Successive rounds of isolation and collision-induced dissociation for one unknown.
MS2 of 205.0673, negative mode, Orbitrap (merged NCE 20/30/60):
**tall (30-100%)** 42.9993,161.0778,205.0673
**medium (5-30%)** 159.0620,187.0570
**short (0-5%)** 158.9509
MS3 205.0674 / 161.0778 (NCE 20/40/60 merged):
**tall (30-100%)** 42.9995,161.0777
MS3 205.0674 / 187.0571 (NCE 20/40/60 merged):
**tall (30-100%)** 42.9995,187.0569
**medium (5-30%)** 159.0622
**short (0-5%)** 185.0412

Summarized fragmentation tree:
C10H10BO4-, minus CO2 gives C9H10BO2-
C10H10BO4-, minus H2O gives C10H8BO3-
{"adduct": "[M-H]-", "formula": "C10H11BO4", "smiles": "O=C(O)CCc1cccc2c1B(O)OC2"}
